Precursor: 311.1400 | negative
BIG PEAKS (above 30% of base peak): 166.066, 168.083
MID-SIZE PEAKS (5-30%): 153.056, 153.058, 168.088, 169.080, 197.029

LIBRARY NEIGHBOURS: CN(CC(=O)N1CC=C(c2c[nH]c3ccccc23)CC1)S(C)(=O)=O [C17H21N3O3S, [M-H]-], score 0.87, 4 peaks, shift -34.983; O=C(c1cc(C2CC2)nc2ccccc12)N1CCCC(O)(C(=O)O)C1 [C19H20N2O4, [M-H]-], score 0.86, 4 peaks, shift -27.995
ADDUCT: [M-H]-
CANDIDATE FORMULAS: C18H20N2O3 (-0.4 ppm), C14H24F3O2P (+2.2 ppm), C13H23F3N2OS (-3.3 ppm), C10H25ClN6OS (-8.4 ppm), C18H20F4 (-9.1 ppm); 38 CHNOPSFCl formulas within 10 ppm
FORMULA: C18H20N2O3
FRAGMENTS: 169.080 C11H9N2-; 168.083 C12H10N-; 166.066 C12H8N-; 153.058 C11H7N-
SMILES: O=C(NCC1(O)CCOC1)c1cc(C2CC2)nc2ccccc12
INSTRUMENT: Bruker timsTOF Pro 2
COLLISION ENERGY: 60 eV
CCS: 180.8
